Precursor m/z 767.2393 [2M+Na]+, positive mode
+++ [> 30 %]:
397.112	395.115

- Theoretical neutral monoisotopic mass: 372.1241
- Identify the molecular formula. C20H21ClN2O3
- MS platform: Bruker timsTOF Pro 2
- Collision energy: 40 eV
- Collision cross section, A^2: 258.9
